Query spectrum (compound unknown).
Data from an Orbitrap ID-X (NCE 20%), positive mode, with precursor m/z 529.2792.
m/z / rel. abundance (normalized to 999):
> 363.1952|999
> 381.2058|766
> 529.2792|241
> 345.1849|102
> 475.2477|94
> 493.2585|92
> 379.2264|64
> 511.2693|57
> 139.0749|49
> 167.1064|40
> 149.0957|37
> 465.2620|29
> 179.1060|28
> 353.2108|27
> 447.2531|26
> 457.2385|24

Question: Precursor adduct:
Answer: [M+H]+
Question: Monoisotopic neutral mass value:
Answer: 528.2723
Question: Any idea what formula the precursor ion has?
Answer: C30H41O8+
Question: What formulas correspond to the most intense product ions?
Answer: 381.2058 C24H29O4+, 363.1952 C24H27O3+, 345.1849 C24H25O2+
Question: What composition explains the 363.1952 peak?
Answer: C24H27O3+
Question: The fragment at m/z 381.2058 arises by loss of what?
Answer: C6H12O4
Question: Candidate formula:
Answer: C30H40O8
Question: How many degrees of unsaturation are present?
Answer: 11
Question: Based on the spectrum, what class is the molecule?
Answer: Steroids and steroid derivatives
Question: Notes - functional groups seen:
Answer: carboxylic acid; ketone; alcohol; steroid-type tetracycle
Question: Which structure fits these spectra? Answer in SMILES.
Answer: CC(CC(=O)CC(C)C1CC(=O)C2(C)C3=C(C(=O)C(O)C12C)C1(C)CCC(=O)C(C)(C)C1CC3=O)C(=O)O
Question: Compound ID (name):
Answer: Deacetyl ganoderic acid F
